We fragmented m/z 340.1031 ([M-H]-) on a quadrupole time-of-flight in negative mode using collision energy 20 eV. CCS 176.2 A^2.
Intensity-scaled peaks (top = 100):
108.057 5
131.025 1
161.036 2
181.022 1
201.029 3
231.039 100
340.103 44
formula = C14H14F3N5O2
rdbe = 9
smiles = O=C(Cn1nc(C(F)(F)F)c2c1CCOC2)N1CCn2nccc21
